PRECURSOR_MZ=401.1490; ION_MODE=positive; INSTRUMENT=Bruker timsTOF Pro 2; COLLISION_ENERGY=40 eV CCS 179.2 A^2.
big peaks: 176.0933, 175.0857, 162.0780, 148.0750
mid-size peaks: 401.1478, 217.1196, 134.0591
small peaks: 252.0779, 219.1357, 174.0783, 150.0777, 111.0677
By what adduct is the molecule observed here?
[M+H]+
Enter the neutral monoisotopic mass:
400.1415
What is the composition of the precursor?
C19H22ClN6O2+
Annotated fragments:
219.1357 C10H15N6+, 217.1196 C10H13N6+, 176.0933 C8H10N5+, 174.0783 C8H8N5+, 162.0780 C7H8N5+, 150.0777 C6H8N5+, 148.0750 C9H10NO+, 134.0591 C8H8NO+
Which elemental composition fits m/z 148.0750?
C9H10NO+
The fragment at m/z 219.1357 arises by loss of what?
C9H7ClO2
Neutral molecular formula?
C19H21ClN6O2
Hydrogen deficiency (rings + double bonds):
12
Which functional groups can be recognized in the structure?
amide; aniline nitrogen; benzene ring; piperazine; pyrimidine; aryl chloride
Deduced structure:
n1c(C)cc(N2CCN(C(=O)COc3ccc(Cl)cc3C)CC2)n2ncnc12
Record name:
2-(4-chloro-2-methylphenoxy)-1-(4-{5-methyl-[1,2,4]triazolo[1,5-a]pyrimidin-7-yl}piperazin-1-yl)ethan-1-one
